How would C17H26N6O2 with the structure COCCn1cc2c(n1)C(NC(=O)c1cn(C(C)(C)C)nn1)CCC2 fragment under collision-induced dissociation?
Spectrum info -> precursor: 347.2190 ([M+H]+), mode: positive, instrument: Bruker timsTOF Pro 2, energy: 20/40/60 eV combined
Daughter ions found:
347.219 3 C17H27N6O2+
179.118 100 C10H15N2O+
147.092 11 C9H11N2+
121.076 9 C7H9N2+
94.066 2
Ion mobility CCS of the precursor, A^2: 190.4
